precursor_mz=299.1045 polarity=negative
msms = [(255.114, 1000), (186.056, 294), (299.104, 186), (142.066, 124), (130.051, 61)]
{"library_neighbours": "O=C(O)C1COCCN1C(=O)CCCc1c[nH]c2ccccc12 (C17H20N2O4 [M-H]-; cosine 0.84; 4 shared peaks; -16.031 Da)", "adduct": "[M-H]-", "formula": "C16H16N2O4", "precursor_ion": "C16H15N2O4-", "smiles": "c1cc(-c2ccccc2)[nH]c1C(=O)N1CCOCC1C(=O)O", "name": "4-(5-phenyl-1H-pyrrole-2-carbonyl)morpholine-3-carboxylic acid", "instrument": "Bruker timsTOF Pro 2", "collision_energy": "20 eV", "ccs": "170.7"}
